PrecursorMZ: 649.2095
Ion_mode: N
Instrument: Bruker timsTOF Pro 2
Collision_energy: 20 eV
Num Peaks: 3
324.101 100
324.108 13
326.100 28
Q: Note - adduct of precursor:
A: [2M-H]-
Q: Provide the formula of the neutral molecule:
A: C16H20ClNO4
Q: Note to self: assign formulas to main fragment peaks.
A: 324.101 C16H19ClNO4-
Q: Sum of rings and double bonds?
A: 7
